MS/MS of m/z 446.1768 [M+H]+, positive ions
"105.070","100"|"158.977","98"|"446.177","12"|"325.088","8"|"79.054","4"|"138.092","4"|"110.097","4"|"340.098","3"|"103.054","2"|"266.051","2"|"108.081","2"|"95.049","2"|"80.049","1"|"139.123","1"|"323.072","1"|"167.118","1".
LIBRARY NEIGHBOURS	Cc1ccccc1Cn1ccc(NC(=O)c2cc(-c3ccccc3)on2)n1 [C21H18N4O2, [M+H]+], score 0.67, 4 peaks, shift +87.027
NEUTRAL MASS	445.1688
CANDIDATE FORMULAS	C24H29Cl2N3O (+1.7 ppm), C16H33Cl2N5O3S (+3.2 ppm), C16H32NO11P (-4.0 ppm); 89 CHNOPSFCl formulas within 5 ppm
FORMULA	C24H29Cl2N3O
FRAGMENTS	325.088 C16H19Cl2N2O+; 158.977 C7H5Cl2+; 138.092 C8H12NO+; 105.070 C8H9+; 79.054 C6H7+
GROUPS	tertiary amine, urea, benzene ring, piperidine, pyrrolidine, aryl chloride
SMILES	Cc1ccc(CNC(=O)N2CCCC3(CCN(Cc4ccc(Cl)c(Cl)c4)C3)C2)cc1
INSTRUMENT	Orbitrap ID-X
COLLISION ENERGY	NCE 20/45/60 merged
